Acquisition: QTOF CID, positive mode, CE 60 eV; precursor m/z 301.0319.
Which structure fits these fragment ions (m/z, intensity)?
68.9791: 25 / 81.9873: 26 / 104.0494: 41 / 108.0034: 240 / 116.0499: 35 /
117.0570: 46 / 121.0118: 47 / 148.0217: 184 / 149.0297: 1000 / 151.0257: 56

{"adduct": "[M+H]+", "precursor_ion": "C11H13N2O4S2+", "formula": "C11H12N2O4S2", "rdbe": "7", "smiles": "s1c(C)nc2ccc(S(=O)(=O)N(C)CC(=O)O)cc12", "name": "2-(N-methyl-2-methyl-1,3-benzothiazole-6-sulfonamido)acetic acid"}
